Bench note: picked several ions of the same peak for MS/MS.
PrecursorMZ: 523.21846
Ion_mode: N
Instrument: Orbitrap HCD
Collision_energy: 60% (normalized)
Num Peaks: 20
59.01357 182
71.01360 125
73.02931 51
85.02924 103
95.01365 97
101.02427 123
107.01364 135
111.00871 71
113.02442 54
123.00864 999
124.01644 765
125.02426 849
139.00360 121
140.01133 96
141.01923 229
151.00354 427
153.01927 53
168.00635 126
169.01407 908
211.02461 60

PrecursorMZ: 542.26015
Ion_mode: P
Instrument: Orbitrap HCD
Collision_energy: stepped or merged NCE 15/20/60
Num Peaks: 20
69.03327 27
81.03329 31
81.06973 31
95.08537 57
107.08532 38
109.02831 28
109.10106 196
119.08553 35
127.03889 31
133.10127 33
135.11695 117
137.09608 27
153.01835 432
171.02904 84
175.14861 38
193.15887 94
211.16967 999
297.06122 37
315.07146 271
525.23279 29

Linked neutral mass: 524.2257 from 523.21846 as [M-H]-; 524.2263 from 542.26015 as [M+NH4]+
Question: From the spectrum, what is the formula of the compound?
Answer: C26H36O11
Question: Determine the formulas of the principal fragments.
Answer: from the [M+NH4]+ precursor, 315.07146 C13H15O9+, 211.16967 C13H23O2+, 153.01835 C7H5O4+, 135.11695 C10H15+, 109.10106 C8H13+
Question: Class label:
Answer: Fatty acyl glycosides
Question: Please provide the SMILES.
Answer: CC1=CC(=O)CC(C)(C)C1CCC(C)OC1OC(COC(=O)c2cc(O)c(O)c(O)c2)C(O)C(O)C1O
